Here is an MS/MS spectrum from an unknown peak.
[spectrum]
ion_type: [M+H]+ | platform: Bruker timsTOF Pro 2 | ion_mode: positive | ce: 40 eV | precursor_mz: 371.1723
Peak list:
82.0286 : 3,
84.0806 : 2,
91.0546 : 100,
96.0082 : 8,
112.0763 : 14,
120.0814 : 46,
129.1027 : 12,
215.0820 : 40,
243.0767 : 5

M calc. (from [M+H]+): 371.1723 - 1.0073 = 370.1650 Da
At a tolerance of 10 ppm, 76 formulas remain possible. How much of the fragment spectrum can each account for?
C12H22N10O2S +0.6 ppm, 100%
C19H22N4O4 +2.5 ppm, 100%
C17H19FN8O -4.2 ppm, 100%
Tied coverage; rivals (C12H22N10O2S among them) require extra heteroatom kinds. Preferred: C19H22N4O4, +2.5 ppm, RDBE 11.
How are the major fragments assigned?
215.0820 C12H11N2O2+, loss of C7H12N2O2
129.1027 C6H13N2O+, loss of C13H10N2O3
112.0763 C6H10NO+, loss of C13H13N3O3
96.0082 C4H2NO2+, loss of C15H21N3O2
91.0546 C7H7+, loss of C12H16N4O4; benzyl/tropylium
Cleavage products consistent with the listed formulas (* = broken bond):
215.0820 *Cn1c(=O)ccn(Cc2ccccc2)c1=O
129.1027 *N1CCC(C(N)=O)CC1
91.0546 *Cc1ccccc1
ID: NC(=O)C1CCN(C(=O)Cn2c(=O)ccn(Cc3ccccc3)c2=O)CC1  FORMULA: C19H22N4O4
